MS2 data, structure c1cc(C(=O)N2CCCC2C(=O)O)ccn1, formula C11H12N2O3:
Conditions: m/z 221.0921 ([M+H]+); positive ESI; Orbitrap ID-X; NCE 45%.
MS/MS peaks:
30-100%:
70.0648 80.0491 108.0441 121.0758 177.1023
5-30%:
79.0414 120.0805 147.0915 149.0708 149.1072
0-5%:
94.0648 96.0441 124.0390 125.0231 148.0993 160.0757 175.0863 193.0973
